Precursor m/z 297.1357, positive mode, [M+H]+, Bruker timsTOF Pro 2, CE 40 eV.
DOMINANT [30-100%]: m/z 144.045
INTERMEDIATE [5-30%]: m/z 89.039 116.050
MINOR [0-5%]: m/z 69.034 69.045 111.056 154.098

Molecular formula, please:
C16H16N4O2
Structure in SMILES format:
C1C(O)C(n2cccn2)C1NC(=O)c1cc2ccccc2[nH]1
